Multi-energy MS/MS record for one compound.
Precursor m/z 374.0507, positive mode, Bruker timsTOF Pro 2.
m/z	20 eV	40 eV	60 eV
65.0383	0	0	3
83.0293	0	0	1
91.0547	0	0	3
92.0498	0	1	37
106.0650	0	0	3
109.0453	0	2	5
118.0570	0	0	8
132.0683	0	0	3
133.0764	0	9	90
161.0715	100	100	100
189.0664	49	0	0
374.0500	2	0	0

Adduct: [M+H]+. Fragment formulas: 189.0664 C10H9N2O2+, 161.0715 C9H9N2O+, 133.0764 C8H9N2+. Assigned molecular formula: C17H16BrN3O2. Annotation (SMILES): Cc1ccc(NC(=O)Cn2c(=O)n(C)c3ccccc32)c(Br)c1.
